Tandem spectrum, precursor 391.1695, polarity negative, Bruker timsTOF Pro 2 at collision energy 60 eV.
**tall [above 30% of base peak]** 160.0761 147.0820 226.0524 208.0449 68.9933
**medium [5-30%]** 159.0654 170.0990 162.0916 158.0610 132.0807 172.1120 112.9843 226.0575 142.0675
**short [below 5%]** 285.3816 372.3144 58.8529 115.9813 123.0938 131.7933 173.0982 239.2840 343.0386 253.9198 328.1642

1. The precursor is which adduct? [M-H]-
2. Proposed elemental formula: C20H28N2O4S
3. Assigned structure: CC1(C)Cc2cccc(S(=O)(=O)NC3(C(=O)NCC4CC4)CCCC3)c2O1
